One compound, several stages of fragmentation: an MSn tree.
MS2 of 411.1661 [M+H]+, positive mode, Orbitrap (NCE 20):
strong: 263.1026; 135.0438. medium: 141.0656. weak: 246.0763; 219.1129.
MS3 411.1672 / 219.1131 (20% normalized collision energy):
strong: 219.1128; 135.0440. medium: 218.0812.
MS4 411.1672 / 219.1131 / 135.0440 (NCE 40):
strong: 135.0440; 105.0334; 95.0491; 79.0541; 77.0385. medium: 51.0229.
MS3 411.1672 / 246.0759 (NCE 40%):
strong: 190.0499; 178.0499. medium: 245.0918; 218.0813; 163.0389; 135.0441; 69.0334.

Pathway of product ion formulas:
C21H23N4O5+, minus C9H8N2O3 gives C12H15N2O2+, minus C4H8N2 gives C8H7O2+
C21H23N4O5+, minus C8H11N3O gives C13H12NO4+
FORMULA	C21H22N4O5
SMILES	O=C(CCCNC(=O)N1CC(=O)Nc2ccccc21)NCc1ccc2c(c1)OCO2
